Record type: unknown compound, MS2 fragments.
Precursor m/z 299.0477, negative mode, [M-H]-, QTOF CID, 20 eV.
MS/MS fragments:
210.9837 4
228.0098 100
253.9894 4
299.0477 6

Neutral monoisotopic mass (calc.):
300.0545
What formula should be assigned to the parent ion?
C12H13Cl2N4O-
Fragment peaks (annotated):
253.9894 C10H6Cl2N3O-; 228.0098 C9H8Cl2N3-; 210.9837 C9H5Cl2N2-
m/z 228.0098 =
C9H8Cl2N3-
Loss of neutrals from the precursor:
C2H7N (dimethylamine or ethylamine) to 253.9894
Molecular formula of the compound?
C12H14Cl2N4O
Rings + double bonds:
7
functional_groups:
urea; benzene ring; imidazole; aryl chloride
Candidate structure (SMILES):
CCNC(=O)NC(C)c1nc2cc(Cl)c(Cl)cc2[nH]1
